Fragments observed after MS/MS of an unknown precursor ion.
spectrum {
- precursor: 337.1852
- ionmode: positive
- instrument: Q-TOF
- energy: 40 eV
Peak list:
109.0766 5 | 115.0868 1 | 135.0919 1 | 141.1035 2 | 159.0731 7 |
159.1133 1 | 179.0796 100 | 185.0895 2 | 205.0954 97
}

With [M+H]+ as the ion type, we get M = 337.1852 - 1.0073 = 336.1779.
Elemental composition C14H23F3N4O2 (+1.8 ppm, RDBE 4), picked from 31 formulas within 10 ppm.
Identify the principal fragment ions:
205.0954 C9H12F3N2+, loss of C5H12N2O2
179.0796 C7H10F3N2+, loss of C7H14N2O2
159.0731 C7H9F2N2+, loss of C7H15FN2O2
109.0766 C6H9N2+, loss of C8H15F3N2O2
Substructure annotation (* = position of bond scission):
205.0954 *C(C)c1c(C)nn(CC(F)(F)F)c1C
179.0796 *c1c(C)nn(CC(F)(F)F)c1C
109.0766 *Cn1nc(C)c(*)c1C
Assigned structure Cc1nn(CC(F)(F)F)c(C)c1C(C)NC(=O)NCC(C)(C)O; molecular formula C14H23F3N4O2.
